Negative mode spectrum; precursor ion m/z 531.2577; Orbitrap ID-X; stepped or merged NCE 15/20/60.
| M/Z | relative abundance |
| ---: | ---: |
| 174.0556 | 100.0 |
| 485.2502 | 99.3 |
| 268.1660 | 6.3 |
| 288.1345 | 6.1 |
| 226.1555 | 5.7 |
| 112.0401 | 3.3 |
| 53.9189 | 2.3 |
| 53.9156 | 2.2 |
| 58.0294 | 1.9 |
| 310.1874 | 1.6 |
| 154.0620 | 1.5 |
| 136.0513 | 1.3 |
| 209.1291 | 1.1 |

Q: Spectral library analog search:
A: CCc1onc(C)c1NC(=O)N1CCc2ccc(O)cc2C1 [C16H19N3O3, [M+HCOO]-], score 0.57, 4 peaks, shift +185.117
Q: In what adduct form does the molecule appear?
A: [M+HCOO]-
Q: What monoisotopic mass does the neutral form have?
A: 486.2591
Q: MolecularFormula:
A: C24H34N6O5
Q: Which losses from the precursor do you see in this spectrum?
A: CH2O2 (formic acid from the adduct) to 485.2502
Q: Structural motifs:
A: amide; guanidine; benzene ring
Q: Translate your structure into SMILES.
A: NC(N)=NCCCC(NC(=O)C(CC(C)C)NC(C)=O)C(=O)Nc1ccc2c(C)cc(=O)oc2c1
Q: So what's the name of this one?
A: Ac-Leu-Arg-AMC
